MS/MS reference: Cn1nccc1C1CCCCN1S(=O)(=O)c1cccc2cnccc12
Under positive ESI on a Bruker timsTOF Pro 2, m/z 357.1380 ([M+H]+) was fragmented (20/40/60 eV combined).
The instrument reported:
109.0770:106[C6H9N2+] 128.0498:294[C9H6N+] 129.0572:216[C9H7N+] 146.0604:92 150.1033:95[C8H12N3+]
164.1186:141[C9H14N3+] 275.0853:93[C14H15N2O2S+] 357.1394:999[C18H21N4O2S+]
